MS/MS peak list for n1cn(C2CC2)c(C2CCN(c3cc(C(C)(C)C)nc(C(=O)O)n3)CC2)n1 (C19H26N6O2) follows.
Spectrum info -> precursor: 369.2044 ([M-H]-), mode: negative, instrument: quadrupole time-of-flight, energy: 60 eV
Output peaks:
m/z 285.184 (0.17) [C15H21N6-] | 269.152 (0.03) [C14H17N6-] | 151.100 (0.29) [C7H11N4-] | 150.104 (1.00) [C8H12N3-] | 135.080 (0.03) | 134.072 (0.11) [C7H8N3-] | 122.072 (0.44) [C6H8N3-] | 107.050 (0.15).
